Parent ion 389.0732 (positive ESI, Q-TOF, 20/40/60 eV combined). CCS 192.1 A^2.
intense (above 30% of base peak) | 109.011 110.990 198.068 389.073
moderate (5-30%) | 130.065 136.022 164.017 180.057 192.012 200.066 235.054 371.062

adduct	[M+H]+
formula	C19H17ClN2O3S
precursor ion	C19H18ClN2O3S+
fragments	198.068 C10H13ClNO+; 164.017 C8H6NOS+; 136.022 C7H6NS+
groups	amide; benzene ring; morpholine; thiophene; aryl chloride
name	1-[2-(3-chlorophenyl)morpholin-4-yl]-2-[2-(thiophen-2-yl)-1,3-oxazol-4-yl]ethan-1-one
smiles	O=C(Cc1coc(-c2cccs2)n1)N1CCOC(c2cccc(Cl)c2)C1
